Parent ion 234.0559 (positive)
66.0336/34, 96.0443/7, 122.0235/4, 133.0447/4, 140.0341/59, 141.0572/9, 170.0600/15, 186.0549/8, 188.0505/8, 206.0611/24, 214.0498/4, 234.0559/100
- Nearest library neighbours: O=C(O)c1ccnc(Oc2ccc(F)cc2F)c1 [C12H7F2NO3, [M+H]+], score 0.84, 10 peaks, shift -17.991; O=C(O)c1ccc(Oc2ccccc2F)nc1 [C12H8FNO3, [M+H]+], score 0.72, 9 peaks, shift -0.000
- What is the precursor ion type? [M+H]+
- Neutral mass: 233.0488
- Which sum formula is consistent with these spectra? C12H8FNO3
- Can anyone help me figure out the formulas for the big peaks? 206.0611 C11H9FNO2+, 140.0341 C6H6NO3+, 66.0336 C4H4N+
- Which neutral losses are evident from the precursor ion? CO (carbon monoxide) to 206.0611
- Proposed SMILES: O=C(O)c1ccnc(Oc2ccccc2F)c1
- Instrument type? Orbitrap ID-X, MSn scans merged into one pseudo-MS2
- CE: NCE 20/40/45/60 merged
